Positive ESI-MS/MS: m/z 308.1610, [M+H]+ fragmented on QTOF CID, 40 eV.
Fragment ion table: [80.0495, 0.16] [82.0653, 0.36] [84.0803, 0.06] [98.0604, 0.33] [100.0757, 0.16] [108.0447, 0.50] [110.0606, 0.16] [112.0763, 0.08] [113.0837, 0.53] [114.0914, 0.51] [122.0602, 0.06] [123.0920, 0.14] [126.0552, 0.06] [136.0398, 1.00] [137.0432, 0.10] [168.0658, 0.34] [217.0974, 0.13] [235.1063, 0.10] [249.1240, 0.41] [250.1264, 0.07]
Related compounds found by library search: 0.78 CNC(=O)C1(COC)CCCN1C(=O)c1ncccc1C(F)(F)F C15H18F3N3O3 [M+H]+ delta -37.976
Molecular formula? C15H21N3O4
Please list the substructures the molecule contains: amide; methoxy; pyrrolidine
Name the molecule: 1-(3-cyclopropyl-1,2-oxazole-5-carbonyl)-2-(methoxymethyl)-N-methylpyrrolidine-2-carboxamide
Any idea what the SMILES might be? CNC(=O)C1(COC)CCCN1C(=O)c1cc(C2CC2)no1
